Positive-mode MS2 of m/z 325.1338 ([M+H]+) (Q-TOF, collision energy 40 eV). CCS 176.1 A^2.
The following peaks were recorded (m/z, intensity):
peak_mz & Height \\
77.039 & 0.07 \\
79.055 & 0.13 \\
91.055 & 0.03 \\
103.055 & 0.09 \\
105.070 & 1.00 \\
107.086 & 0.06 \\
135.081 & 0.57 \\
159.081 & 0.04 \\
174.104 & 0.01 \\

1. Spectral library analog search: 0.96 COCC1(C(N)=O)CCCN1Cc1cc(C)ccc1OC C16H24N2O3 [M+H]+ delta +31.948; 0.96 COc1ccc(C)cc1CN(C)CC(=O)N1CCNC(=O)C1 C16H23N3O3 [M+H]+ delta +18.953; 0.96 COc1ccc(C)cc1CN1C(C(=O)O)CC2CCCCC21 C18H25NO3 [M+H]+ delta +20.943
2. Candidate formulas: C14H26ClO4P (+2.5 ppm), C14H20N4O3S (+2.8 ppm), C11H19ClF2N6O (-3.6 ppm), C13H23Cl2FN4 (-5.7 ppm), C19H20N2OS (-9.6 ppm); 49 CHNOPSFCl formulas within 10 ppm
3. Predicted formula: C14H20N4O3S
4. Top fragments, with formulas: 135.081 C9H11O+, 105.070 C8H9+, 79.055 C6H7+
5. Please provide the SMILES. COc1cccc(Cn2nnc(C(C)(C)S(C)(=O)=O)n2)c1C
